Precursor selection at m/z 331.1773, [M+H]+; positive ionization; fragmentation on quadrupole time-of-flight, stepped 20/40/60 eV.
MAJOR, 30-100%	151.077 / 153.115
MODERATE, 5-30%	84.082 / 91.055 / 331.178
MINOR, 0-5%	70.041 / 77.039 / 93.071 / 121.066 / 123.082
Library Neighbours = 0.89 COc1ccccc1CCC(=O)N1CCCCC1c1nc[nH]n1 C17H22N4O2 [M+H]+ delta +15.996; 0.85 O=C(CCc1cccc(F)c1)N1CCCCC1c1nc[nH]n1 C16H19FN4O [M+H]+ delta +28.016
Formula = C17H22N4O3
Name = 2-(2,6-dimethoxyphenyl)-1-[2-(1H-1,2,4-triazol-3-yl)piperidin-1-yl]ethan-1-one
Smiles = COc1cccc(OC)c1CC(=O)N1CCCCC1c1nc[nH]n1
